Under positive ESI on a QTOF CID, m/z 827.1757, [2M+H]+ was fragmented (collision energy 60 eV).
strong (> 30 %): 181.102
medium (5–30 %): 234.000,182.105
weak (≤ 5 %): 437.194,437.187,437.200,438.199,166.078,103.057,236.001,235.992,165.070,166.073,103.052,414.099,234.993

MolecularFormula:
C22H20ClNO3S
Which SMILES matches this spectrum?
CS(=O)(=O)c1ccc(Cl)c(C(=O)NC(Cc2ccccc2)c2ccccc2)c1
